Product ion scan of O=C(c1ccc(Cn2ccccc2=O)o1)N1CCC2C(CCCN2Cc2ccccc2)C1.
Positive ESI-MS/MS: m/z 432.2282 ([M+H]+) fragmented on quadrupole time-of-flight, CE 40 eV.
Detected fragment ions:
[186.1285, 1000] [91.0542, 310] [255.1497, 198] [337.1904, 131] [165.1027, 89] [184.1131, 80] [139.0867, 31] [81.0333, 30]
Collision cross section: 196.2
